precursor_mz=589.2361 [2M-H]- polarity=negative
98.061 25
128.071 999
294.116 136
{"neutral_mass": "295.1220", "formula": "C15H18FNO4", "smiles": "O=C(NCC(C(=O)O)c1ccc(F)cc1)C1CCCOC1", "instrument": "Bruker timsTOF Pro 2", "collision_energy": "40 eV", "ccs": "238.7"}
